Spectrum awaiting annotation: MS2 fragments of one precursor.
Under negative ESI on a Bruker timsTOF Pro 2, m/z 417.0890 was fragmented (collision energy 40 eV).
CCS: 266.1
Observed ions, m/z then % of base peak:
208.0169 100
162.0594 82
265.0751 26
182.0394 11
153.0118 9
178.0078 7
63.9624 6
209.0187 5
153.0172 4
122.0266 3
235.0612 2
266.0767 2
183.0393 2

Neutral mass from [M+HCOO]-: 417.0890 - 44.9982 = 372.0908 Da.
Formula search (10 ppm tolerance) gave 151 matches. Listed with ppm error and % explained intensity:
C15H21N2O5PS -0.2 ppm, 100%
C18H12N8S +0.6 ppm, 100%
C16H21ClN2O4S -0.7 ppm, 98%
C10H13F5N8S +1.1 ppm, 100%
C10H16N10O2S2 +2.4 ppm, 100%
C16H21ClN2O4S and C18H12N8S explain the fragments about equally well. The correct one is C16H21ClN2O4S (-0.7 ppm, RDBE 7).
Peak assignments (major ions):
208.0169 C10H7ClNO2-, loss of C7H15NO4S
182.0394 C9H9ClNO-, loss of C8H13NO5S
178.0078 C9H5ClNO-, loss of C8H17NO5S
162.0594 C6H12NO2S-, loss of C11H10ClNO4
153.0118 C8H6ClO-, loss of C9H16N2O5S
63.9624 O2S-, loss of C17H22ClN2O4
Parts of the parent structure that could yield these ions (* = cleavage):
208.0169 *C(=O)NCc1cc(Cl)cc2c1OCC2
182.0394 *NCc1cc(Cl)cc2c1OCC2
162.0594 *N1CC(C)S(=O)(=O)C(C)C1
153.0118 *c1cc(Cl)cc2c1OCC2
We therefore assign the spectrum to CC1CN(C(=O)NCc2cc(Cl)cc3c2OCC3)CC(C)S1(=O)=O, a compound of formula C16H21ClN2O4S.
